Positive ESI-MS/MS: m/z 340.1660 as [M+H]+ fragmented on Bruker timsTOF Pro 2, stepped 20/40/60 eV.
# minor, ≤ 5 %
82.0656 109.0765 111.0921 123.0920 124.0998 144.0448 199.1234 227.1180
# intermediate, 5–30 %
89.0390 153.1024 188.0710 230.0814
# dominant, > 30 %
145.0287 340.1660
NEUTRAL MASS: 339.1583
PRECURSOR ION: C19H22N3O3+
FRAGMENTS: 230.0814 C13H12NO3+, 188.0710 C11H10NO2+, 153.1024 C8H13N2O+, 145.0287 C9H5O2+, 89.0390 C7H5+
FORMULA: C19H21N3O3
RDBE: 11
GROUPS: amide, benzene ring, morpholine, furan, pyrazole
SMILES: o1c(C(=O)N2CCOCC2c2c(C)nn(C)c2C)cc2ccccc12
